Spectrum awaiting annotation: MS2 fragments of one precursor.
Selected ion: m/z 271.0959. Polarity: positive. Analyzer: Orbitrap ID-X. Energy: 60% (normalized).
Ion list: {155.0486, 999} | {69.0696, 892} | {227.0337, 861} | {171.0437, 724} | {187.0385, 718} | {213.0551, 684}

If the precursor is [M+H]+, then M = 271.0959 - 1.0073 = 270.0886 Da.
Exam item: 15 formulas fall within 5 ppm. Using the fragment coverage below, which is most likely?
C8H18N2O6S +0.2 ppm, 86%
C10H15N4O3P +1.7 ppm, 82%
C16H14O4 -2.2 ppm, 100%
C7H16FN4O4P -2.6 ppm, 100%
C8H16ClFN4O3 -3.2 ppm, 100%
Result: C16H14O4 (-2.2 ppm, RDBE 10). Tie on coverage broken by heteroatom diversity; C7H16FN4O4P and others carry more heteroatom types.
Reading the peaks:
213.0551 C13H9O3+, loss of C3H6O
187.0385 C11H7O3+, loss of C5H8O
171.0437 C11H7O2+, loss of C5H8O2
155.0486 C11H7O+, loss of C5H8O3
69.0696 C5H9+, loss of C11H6O4; prenyl cation
Which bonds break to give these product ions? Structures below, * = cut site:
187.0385 *c1c2ccoc2c(*)c2oc(=O)ccc12
69.0696 *CC=C(C)C
The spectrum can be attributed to Alloimperatorin, C16H14O4, c1coc2c(O)c3oc(=O)ccc3c(CC=C(C)C)c12.
Class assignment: Phenylpropanoids and polyketides > Coumarins and derivatives
